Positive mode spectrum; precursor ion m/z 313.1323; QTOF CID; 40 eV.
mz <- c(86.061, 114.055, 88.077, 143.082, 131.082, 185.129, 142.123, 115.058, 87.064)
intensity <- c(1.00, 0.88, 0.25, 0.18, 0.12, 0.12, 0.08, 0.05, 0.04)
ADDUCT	[M+H]+
FORMULA	C15H21ClN2O3
SMILES	N1(C(=O)NCC(CC)Oc2ccccc2Cl)CCCCO1
